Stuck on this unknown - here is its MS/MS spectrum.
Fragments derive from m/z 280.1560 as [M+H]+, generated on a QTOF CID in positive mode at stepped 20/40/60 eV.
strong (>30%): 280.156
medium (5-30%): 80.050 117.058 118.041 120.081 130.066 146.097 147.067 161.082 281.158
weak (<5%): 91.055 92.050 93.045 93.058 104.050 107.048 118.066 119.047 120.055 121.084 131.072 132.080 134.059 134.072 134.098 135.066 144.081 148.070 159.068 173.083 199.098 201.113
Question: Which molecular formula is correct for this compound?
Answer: C16H17N5
Question: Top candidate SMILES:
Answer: c1cc(C2CCN(c3ncnc4[nH]ccc34)CC2)ccn1
Question: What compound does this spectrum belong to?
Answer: 4-(1-{7H-pyrrolo[2,3-d]pyrimidin-4-yl}piperidin-4-yl)pyridine
